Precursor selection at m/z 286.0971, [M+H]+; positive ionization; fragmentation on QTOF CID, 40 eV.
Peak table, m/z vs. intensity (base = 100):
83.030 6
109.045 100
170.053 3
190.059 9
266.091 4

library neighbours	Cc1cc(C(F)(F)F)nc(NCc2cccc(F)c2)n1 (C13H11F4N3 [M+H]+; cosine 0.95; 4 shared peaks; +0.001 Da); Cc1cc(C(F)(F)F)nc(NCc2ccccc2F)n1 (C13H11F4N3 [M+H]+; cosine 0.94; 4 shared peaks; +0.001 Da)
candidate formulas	C18H11N3O (-1.4 ppm), C7H16FN5O4S (-3.1 ppm), C13H11F4N3 (+3.2 ppm), C10H15F4N3S (-8.6 ppm), C9H18Cl2FN5 (-8.8 ppm); 32 CHNOPSFCl formulas within 10 ppm
formula	C13H11F4N3
fragments	266.091 C13H11F3N3+; 190.059 C7H7F3N3+; 109.045 C7H6F+
neutral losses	FH (hydrogen fluoride) to 266.091
smiles	Cc1cc(C(F)(F)F)nc(NCc2ccc(F)cc2)n1
